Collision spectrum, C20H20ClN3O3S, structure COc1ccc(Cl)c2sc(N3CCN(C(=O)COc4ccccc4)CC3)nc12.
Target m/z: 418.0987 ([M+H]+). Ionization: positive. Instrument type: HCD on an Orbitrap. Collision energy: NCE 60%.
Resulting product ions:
strong (>30%): 79.0539 95.0488 107.0488 211.0095 227.0044 239.0044 241.0201
medium (5-30%): 211.9810 213.0012 215.0044 224.9888 225.9967
